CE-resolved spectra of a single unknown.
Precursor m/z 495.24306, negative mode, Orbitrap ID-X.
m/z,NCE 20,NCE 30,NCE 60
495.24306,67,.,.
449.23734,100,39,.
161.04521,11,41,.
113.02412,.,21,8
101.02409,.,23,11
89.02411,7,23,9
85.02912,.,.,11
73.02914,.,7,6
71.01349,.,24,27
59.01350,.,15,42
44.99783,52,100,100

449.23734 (C21H37O10-) dominates at low energy and 44.99783 (CHO2-) at high energy.
ADDUCT	[M+HCOO]-
FRAGMENTS	449.23734 C21H37O10-, 161.04521 C6H9O5-, 113.02412 C5H5O3-, 101.02409 C4H5O3-, 89.02411 C3H5O3-, 85.02912 C4H5O2-, 71.01349 C3H3O2-, 59.01350 C2H3O2-
FORMULA	C21H38O10
CLASS	Lipids and lipid-like molecules > Prenol lipids > Terpene glycosides
NP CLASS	Terpenoids > Sesquiterpenoids
SMILES	CC(C)(OC1OC(CO)C(O)C(O)C1O)C1CCC(O)(CO)C2CC(O)C(C)(O)C2C1
NAME	Atractyloside B
